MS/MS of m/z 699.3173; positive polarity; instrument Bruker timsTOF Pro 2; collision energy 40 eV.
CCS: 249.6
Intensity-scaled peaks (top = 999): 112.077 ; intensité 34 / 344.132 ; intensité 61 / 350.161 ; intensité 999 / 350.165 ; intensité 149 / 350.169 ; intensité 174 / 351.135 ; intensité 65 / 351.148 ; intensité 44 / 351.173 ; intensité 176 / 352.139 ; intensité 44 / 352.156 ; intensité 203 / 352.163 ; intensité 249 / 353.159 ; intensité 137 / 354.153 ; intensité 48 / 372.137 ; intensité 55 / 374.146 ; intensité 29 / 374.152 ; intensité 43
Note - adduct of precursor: [2M+H]+. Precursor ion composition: C36H49Cl2N6O4+. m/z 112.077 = C6H10NO+. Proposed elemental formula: C18H24ClN3O2. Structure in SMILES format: N(C(=O)C1CCCC(=O)N1C)C1CCN(C)C1c1ccc(Cl)cc1.
